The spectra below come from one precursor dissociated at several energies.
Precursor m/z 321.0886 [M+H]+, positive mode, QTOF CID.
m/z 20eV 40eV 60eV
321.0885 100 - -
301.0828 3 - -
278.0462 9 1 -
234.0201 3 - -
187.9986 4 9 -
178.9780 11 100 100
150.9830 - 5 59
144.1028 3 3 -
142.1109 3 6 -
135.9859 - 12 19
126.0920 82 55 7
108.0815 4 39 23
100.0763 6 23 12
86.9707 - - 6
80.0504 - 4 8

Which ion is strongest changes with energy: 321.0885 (C13H16F3N2O2S+) at the low end, 178.9780 (C6H2F3OS+) at the high end.
1. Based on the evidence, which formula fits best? C13H15F3N2O2S
2. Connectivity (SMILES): c1(C(=O)N2CC(N3CCC(O)C3)C2)cscc1C(F)(F)F
